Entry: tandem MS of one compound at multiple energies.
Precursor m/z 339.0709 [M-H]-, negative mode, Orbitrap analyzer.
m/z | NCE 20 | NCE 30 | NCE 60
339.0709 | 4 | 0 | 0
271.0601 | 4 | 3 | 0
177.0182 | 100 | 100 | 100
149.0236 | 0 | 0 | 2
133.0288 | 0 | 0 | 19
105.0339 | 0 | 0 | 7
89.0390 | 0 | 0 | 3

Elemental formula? C15H16O9
Natural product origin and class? Shikimates and Phenylpropanoids / Coumarins / Simple coumarins
Molecule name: Cichoriin
Resolved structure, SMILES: O=c1ccc2cc(O)c(OC3OC(CO)C(O)C(O)C3O)cc2o1
Natural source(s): Taraxacum officinale, Cichorium intybus, Fraxinus ornus, Fraxinus insularis and 1 more
